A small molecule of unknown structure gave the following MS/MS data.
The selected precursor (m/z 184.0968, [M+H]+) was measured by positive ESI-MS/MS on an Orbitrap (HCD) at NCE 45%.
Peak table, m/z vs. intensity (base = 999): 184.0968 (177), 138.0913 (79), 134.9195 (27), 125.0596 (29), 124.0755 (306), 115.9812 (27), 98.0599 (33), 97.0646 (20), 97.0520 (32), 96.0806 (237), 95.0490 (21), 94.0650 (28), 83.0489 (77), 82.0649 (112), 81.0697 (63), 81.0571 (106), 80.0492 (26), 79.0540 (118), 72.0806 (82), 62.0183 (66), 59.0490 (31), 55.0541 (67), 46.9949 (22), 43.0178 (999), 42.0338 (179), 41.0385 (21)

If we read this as [M+H]+, the neutral should be 184.0968 - 1.0073 = 183.0895 Da.
Only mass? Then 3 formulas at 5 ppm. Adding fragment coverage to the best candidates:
C9H13NO3 -0.1 ppm, 95%
C7H15F2NS +1.1 ppm, 16%
C4H14ClN5O +4.6 ppm, 4%
C7H15F2NS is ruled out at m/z 43.0178, a fragment that C9H13NO3 explains as C2H3O+.
Fragment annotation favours C9H13NO3, with a -0.1 ppm error and RDBE of 4.
Formulas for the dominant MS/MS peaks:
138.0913 C8H12NO+, loss of formic acid (or H2O + CO) (CH2O2)
124.0755 C7H10NO+, loss of C2H4O2
96.0806 C6H10N+, loss of C3H4O3
55.0541 C4H7+, loss of C5H7NO3
43.0178 C2H3O+, loss of C7H11NO2
Candidate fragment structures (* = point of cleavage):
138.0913 *C(C)(C)c1c(C)noc1C
Result: 2-(dimethyl-1,2-oxazol-4-yl)-2-methylpropanoic acid | C9H13NO3 | Cc1noc(C)c1C(C)(C)C(=O)O
